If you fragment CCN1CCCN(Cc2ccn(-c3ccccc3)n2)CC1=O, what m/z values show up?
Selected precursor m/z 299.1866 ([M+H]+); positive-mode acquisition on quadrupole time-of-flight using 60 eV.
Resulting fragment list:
Mid: 103.0548	128.0502	156.0689
High: 77.0392	116.0503	117.0581	130.0659	157.0768
Ion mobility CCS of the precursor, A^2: 169.0
